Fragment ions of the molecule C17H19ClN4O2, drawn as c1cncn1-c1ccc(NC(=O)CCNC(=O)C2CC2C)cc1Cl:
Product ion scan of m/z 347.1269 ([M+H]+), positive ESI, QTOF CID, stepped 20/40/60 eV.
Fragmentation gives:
m_z = [347.1279, 248.0589, 194.0478, 193.0403, 166.0296, 132.0683]
y = [999, 940, 260, 204, 128, 125]
CCS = 192.3
